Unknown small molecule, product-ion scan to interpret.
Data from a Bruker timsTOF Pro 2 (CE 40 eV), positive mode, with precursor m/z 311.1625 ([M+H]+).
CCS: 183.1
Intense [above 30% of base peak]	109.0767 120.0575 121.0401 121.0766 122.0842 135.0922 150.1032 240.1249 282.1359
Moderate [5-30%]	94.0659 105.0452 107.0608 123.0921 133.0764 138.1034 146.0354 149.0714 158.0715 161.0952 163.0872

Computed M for [M+H]+: 311.1625 - 1.0073 = 310.1552
32 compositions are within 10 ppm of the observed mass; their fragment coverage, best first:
C16H18N6O +3.3 ppm, 100%
C13H19FN6O2 -0.4 ppm, 93%
C14H23N4O2P -2.1 ppm, 93%
C13H22N6OS -7.6 ppm, 84%
Top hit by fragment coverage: C16H18N6O [+3.3 ppm, RDBE 11]
Key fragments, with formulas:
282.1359 C15H16N5O+, loss of CH3N
240.1249 C13H14N5+, loss of C3H5NO
150.1032 C8H12N3+, loss of C8H7N3O
135.0922 C8H11N2+, loss of C8H8N4O
121.0766 C7H9N2+, loss of C9H10N4O
121.0401 C6H5N2O+, loss of C10H14N4
109.0767 C6H9N2+, loss of C10H10N4O
Portions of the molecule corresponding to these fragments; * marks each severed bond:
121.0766 *CC(*)c1cnn(C)c1C
109.0767 *C(*)c1cnn(C)c1C
Output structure Cc1c(C2CNCC2c2nc(-c3ccncc3)no2)cnn1C, formula C16H18N6O.
